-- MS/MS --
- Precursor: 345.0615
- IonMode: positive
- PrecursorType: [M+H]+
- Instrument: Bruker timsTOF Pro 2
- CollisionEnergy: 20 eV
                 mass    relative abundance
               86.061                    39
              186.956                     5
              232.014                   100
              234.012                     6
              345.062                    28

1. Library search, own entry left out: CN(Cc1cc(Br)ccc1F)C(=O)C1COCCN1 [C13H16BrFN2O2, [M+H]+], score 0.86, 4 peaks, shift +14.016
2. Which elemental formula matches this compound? C14H18BrFN2O2
3. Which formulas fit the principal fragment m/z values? 232.014 C9H12BrFN+; 186.956 C7H5BrF+; 86.061 C4H8NO+
4. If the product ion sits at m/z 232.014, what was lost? C5H7NO2
5. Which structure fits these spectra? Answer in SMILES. CCN(Cc1cc(Br)ccc1F)C(=O)C1COCCN1
